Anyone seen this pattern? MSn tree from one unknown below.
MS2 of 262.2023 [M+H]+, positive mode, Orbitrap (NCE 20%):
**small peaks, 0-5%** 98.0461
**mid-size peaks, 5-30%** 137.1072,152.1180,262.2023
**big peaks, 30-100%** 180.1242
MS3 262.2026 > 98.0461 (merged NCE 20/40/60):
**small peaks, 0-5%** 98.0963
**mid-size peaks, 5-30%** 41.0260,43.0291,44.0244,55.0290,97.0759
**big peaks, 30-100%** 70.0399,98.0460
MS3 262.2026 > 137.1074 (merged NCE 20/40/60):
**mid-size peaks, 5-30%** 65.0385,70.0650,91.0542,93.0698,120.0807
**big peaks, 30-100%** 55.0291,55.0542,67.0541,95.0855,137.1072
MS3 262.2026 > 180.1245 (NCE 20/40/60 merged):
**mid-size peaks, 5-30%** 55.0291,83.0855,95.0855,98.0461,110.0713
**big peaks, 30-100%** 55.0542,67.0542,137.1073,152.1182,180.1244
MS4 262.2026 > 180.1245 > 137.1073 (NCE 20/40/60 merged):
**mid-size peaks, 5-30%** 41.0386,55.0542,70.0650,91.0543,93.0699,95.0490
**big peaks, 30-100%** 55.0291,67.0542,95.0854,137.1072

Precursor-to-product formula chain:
C14H24N5+ -(C12H20)-> C2H4N5+
C14H24N5+ -(C6H10)-> C8H14N5+ -(HN3)-> C8H13N2+
Question: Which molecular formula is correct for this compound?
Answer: C14H23N5
Question: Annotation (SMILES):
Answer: C1CCC(n2nnnc2N2CCC(C3CC3)C2)CC1
